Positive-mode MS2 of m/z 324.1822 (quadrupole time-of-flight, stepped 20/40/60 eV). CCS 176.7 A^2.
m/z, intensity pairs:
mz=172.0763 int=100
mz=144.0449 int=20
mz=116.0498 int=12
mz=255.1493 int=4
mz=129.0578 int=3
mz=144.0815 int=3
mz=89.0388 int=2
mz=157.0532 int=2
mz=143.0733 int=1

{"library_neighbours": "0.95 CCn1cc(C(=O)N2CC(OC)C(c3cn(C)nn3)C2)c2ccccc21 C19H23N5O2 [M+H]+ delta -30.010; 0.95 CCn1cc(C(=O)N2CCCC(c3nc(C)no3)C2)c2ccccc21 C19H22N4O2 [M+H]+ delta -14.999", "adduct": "[M+H]+", "candidate_formulas": "C18H21N5O (+1.0 ppm), C15H30FNOS2 (-1.1 ppm), C10H25N7O3S (+3.0 ppm), C17H26ClN3O (-4.7 ppm), C10H22FN7O4 (+9.9 ppm); 23 CHNOPSFCl formulas within 10 ppm", "formula": "C18H21N5O", "fragments": "255.1493 C16H19N2O+, 172.0763 C11H10NO+, 144.0449 C9H6NO+, 129.0578 C9H7N+, 116.0498 C8H6N+", "groups": "amide; benzene ring; indole; pyrrolidine", "smiles": "CCn1cc(C(=O)N2CCCC2Cn2ccnn2)c2ccccc21"}
